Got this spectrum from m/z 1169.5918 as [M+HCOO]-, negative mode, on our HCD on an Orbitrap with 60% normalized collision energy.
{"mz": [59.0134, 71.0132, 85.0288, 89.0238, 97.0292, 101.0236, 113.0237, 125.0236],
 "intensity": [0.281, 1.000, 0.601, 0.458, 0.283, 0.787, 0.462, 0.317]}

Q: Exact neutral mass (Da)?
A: 1124.5979
Q: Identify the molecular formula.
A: C54H92O24
Q: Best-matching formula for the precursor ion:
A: C55H93O26-
Q: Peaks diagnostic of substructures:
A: 113.0237 = hexuronic-acid or hexose ring fragment, 59.0134 = acetate or sugar cross-ring ion
Q: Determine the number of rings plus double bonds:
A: 9
Q: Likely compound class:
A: Steroids and steroid derivatives
Q: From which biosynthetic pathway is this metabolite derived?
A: Terpenoids; Triterpenoids
Q: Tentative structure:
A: CC(CCC(OC1OC(COC2OC(CO)C(O)C(O)C2O)C(O)C(O)C1OC1OC(CO)C(O)C(O)C1O)C(C)(C)O)C1CCC2(C)C3CC=C4C(CCC(OC5OC(CO)C(O)C(O)C5O)C4(C)C)C3(C)C(O)CC12C
Q: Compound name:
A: Siamenoside I
Q: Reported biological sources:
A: Siraitia siamensis, Siraitia grosvenorii
